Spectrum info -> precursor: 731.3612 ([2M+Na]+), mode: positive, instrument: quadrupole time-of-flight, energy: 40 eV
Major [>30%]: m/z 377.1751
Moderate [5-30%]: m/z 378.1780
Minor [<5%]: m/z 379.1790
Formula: C20H23FN4O
Looking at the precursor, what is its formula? C40H46F2N8NaO2+
Annotate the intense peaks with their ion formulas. 377.1751 C20H23FN4NaO+
